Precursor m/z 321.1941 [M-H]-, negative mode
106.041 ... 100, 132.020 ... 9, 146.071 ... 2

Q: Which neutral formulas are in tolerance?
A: C16H26N4O3 (+2.7 ppm), C16H26F4N2 (-5.7 ppm), C9H23FN10O2 (+7.5 ppm); 17 CHNOPSFCl formulas within 10 ppm
Q: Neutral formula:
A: C16H26N4O3
Q: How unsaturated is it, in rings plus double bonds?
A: 6
Q: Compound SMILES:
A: COCCC(C)(O)CNC(=O)Nc1cc(C#N)cn1C(C)(C)C
Q: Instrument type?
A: Bruker timsTOF Pro 2
Q: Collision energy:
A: 60 eV
Q: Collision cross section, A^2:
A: 186.7
